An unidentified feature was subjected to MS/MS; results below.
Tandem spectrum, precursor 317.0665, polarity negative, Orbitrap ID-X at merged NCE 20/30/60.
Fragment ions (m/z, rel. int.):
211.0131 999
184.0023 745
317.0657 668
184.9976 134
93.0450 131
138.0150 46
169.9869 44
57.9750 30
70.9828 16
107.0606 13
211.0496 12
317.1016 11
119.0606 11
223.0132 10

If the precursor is [M-H]-, then M = 317.0665 + 1.0073 = 318.0738 Da.
Even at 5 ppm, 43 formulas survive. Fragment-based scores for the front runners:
C9H14N6O5S -2.7 ppm, 89%
C8H20FN4O2PS2 -3.6 ppm, 95%
C15H12F2N4S -4.1 ppm, 99%
C9H11F5N4O3 -4.3 ppm, 96%
The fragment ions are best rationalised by C15H12F2N4S (delta -4.1 ppm, RDBE 11).
Explained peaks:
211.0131 C9H5F2N2S-, loss of C6H6N2
184.9976 C7H3F2N2S-, loss of C8H8N2
184.0023 C8H4F2NS-, loss of C7H7N3
169.9869 C7H2F2NS-, loss of C8H9N3
93.0450 C5H5N2-, loss of C10H6F2N2S
Q: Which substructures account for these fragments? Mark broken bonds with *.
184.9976 *Nc1nc2c(F)cc(F)cc2s1
169.9869 *c1nc2c(F)cc(F)cc2s1
93.0450 *N(*)c1ccccn1
Assigned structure Fc1cc(F)c2nc(NC3CN(c4ccccn4)C3)sc2c1; molecular formula C15H12F2N4S.
